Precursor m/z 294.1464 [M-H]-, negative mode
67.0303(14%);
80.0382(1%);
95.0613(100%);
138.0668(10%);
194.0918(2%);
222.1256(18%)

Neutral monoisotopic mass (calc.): 295.1532. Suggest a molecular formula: C14H21N3O4. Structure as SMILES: CCn1cc(C(=O)N(CCC(=O)O)CC2CCCO2)cn1. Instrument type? Bruker timsTOF Pro 2. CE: 40 eV. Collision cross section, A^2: 174.4.
